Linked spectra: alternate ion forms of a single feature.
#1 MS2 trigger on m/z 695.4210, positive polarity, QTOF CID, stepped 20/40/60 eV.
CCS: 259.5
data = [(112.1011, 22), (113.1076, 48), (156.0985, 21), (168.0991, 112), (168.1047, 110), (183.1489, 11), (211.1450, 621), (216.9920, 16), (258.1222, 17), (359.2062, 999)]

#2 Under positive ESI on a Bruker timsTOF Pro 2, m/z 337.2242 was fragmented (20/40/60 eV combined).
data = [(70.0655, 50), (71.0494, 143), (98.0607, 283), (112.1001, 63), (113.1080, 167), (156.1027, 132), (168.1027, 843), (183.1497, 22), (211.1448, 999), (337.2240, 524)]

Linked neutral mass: 336.2159 from 695.4210 as [2M+Na]+, 336.2169 from 337.2242 as [M+H]+
Question: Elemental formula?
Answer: C17H28N4O3
Question: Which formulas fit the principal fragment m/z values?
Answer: from the [M+H]+ precursor, 211.1448 C11H19N2O2+; 168.1027 C9H14NO2+; 113.1080 C6H13N2+; 98.0607 C5H8NO+; 71.0494 C4H7O+
Question: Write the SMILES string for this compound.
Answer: C1CCN(Cc2noc(C(C)(C)C)n2)CCN1C(=O)C1CCCO1
